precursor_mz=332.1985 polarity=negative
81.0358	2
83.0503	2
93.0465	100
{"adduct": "[M-H]-", "formula": "C18H27N3O3", "smiles": "O=C(Nc1ccncc1)N(CC1(O)CCCC1)CC1(O)CCCC1", "instrument": "Bruker timsTOF Pro 2", "collision_energy": "60 eV", "ccs": "185.8"}
